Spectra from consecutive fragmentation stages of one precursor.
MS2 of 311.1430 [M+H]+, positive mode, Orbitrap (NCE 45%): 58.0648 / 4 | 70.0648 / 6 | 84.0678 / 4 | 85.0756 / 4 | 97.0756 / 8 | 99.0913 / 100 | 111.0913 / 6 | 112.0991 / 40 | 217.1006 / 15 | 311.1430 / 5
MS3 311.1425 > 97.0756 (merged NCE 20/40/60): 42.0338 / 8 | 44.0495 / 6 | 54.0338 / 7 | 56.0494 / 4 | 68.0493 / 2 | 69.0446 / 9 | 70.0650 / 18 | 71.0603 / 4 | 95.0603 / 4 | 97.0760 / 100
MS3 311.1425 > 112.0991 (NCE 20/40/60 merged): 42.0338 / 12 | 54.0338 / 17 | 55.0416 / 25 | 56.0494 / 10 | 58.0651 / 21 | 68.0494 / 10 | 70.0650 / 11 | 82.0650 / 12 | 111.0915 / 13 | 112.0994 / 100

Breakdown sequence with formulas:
C15H23N2O3S+ -(C10H14O3S)-> C5H9N2+
C15H23N2O3S+ -(C9H11O3S)-> C6H12N2+
Chemical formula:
C15H22N2O3S
Structure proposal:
C1CC1S(=O)(=O)N1CCN(CCOc2ccccc2)CC1
Name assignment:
1-(cyclopropanesulfonyl)-4-(2-phenoxyethyl)piperazine
